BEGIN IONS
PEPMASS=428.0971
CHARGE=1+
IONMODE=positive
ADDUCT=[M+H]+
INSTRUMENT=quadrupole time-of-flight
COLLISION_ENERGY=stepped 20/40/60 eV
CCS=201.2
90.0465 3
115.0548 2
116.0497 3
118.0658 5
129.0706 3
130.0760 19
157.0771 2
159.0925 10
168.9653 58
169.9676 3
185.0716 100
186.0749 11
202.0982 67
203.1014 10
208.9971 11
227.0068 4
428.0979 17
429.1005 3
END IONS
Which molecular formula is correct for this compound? C21H22BrN3O2
Fragmentation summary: 208.9971 C10H10Br+, 202.0982 C11H12N3O+, 185.0716 C11H9N2O+, 168.9653 C7H6Br+, 159.0925 C10H11N2+
What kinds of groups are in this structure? amide, alcohol, benzene ring, pyrazole, aryl bromide
Give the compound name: N-[1-(4-bromophenyl)-3-hydroxy-2-methylpropyl]-5-methyl-1-phenyl-1H-pyrazole-4-carboxamide
SMILES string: Cc1c(C(=O)NC(c2ccc(Br)cc2)C(C)CO)cnn1-c1ccccc1
